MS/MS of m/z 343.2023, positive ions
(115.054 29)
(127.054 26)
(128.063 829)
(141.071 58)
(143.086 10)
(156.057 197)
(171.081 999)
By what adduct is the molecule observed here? [M+H]+. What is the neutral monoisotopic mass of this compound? 342.1943. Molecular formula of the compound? C20H26N2O3. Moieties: methoxy; urea; benzene ring. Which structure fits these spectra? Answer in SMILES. COc1ccc2cc(CN(C)C(=O)NC(C)C3CCCO3)ccc2c1. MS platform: Bruker timsTOF Pro 2. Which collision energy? 60 eV. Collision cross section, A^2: 180.4.
